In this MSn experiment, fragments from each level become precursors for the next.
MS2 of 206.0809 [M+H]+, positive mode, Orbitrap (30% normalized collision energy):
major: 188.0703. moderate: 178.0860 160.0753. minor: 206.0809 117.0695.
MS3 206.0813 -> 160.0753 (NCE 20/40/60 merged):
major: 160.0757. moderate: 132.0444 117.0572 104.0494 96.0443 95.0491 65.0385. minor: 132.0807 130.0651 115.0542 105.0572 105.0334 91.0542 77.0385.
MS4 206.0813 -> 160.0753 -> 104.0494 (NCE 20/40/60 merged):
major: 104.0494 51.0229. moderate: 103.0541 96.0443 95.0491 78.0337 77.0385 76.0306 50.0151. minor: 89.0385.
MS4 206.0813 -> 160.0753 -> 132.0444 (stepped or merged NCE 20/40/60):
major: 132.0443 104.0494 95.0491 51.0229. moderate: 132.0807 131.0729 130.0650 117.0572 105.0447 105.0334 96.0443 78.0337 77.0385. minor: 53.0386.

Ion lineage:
C11H12NO3+ -(CH2O2)-> C10H10NO+ -(C3H4O)-> C7H6N+
C11H12NO3+ -(CH2O2)-> C10H10NO+ -(C2H4)-> C8H6NO+
FORMULA: C11H11NO3
SMILES: O=C(O)c1cccc(N2CCCC2=O)c1
NAME: 3-(2-oxopyrrolidin-1-yl)benzoic acid
